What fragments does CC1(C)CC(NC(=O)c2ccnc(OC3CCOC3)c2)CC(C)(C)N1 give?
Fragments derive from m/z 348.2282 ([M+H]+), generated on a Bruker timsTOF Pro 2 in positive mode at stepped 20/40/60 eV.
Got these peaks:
81.070 / 0.151 | 94.029 / 0.153 | 122.024 / 0.329 | 123.117 / 0.273 | 192.066 / 0.330 | 205.098 / 0.094 | 275.140 / 0.310 | 348.229 / 1.000
Collision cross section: 195.5
